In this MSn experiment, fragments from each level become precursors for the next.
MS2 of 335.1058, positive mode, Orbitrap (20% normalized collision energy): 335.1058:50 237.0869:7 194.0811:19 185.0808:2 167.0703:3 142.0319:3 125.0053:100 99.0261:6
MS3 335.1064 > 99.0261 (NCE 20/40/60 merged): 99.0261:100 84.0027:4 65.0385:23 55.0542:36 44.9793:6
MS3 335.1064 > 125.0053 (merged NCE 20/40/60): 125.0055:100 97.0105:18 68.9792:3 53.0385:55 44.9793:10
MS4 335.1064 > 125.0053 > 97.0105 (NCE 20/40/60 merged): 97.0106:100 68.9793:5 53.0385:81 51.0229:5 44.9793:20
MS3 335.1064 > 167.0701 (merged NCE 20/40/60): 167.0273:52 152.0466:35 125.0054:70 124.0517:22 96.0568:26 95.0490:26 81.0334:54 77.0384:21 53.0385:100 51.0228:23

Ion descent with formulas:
C16H19N2O4S+ -(C11H12N2O4)-> C5H7S+
C16H19N2O4S+ -(C10H14N2O3)-> C6H5OS+ -(CO)-> C5H5S+
C16H19N2O4S+ -(C7H8N2OS)-> C9H11O3+
1. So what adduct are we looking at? [M+H]+
2. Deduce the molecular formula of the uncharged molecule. C16H18N2O4S
3. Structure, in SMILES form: COc1cc(C=NNC(=O)c2sccc2C)cc(OC)c1OC
